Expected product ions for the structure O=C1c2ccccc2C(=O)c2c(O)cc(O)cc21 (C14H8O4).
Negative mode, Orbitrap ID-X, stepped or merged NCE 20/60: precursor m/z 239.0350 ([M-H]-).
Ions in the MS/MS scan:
<5%: 197.0235. 5-30%: 167.0493, 195.0441, 210.0312. >30%: 211.0390, 239.0349.
